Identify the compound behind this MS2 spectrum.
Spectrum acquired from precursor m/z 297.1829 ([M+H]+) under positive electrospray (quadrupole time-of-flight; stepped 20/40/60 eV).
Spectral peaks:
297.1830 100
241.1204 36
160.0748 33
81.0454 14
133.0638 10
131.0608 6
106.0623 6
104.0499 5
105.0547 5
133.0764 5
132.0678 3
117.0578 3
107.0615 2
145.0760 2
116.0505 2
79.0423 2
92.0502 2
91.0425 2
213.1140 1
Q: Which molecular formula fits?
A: C16H20N6
Q: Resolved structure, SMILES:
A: CC(C)(C)n1cc(CNc2ccc(-n3ccnn3)cc2)cn1
